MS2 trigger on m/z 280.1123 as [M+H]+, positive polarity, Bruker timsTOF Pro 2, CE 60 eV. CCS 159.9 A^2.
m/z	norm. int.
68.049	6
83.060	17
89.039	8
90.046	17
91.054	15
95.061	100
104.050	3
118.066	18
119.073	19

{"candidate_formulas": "C7H16F3N3O5 (+2.9 ppm), C13H17N3O2S (+3.1 ppm), C18H14FNO (-3.3 ppm), C8H17F4N3OS (+7.8 ppm); 25 CHNOPSFCl formulas within 10 ppm", "formula": "C13H17N3O2S", "fragments": "119.073 C8H9N+; 118.066 C8H8N+; 95.061 C5H7N2+; 90.046 C7H6+; 83.060 C4H7N2+", "groups": "sulfone; aniline nitrogen; benzene ring; pyrazole", "smiles": "Cc1ccc(NCc2ccnn2C)cc1S(C)(=O)=O", "name": "3-methanesulfonyl-4-methyl-N-[(1-methyl-1H-pyrazol-5-yl)methyl]aniline"}
